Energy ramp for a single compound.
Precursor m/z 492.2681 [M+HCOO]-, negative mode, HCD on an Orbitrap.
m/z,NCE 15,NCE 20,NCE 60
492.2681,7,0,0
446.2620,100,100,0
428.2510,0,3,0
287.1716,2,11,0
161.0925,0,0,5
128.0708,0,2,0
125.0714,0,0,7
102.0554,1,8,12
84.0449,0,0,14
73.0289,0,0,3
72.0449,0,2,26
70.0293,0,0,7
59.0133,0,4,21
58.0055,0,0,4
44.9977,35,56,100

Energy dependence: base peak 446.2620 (C19H36N5O7-) at low CE -> 44.9977 (CHO2-) at high CE.
{"fragments": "446.2620 C19H36N5O7-, 287.1716 C12H23N4O4-, 102.0554 C4H8NO2-, 84.0449 C4H6NO-, 72.0449 C3H6NO-, 59.0133 C2H3O2-, 44.9977 CHO2-", "formula": "C19H37N5O7", "np_class": "Carbohydrates > Polyols > Amino cyclitols", "smiles": "CNC1C(O)C(OC2C(N)CC(N)C(OC3OC(CN)=CCC3N)C2O)OCC1(C)O", "name": "sisomicin", "reported_from": "Micromonospora inyonensis"}
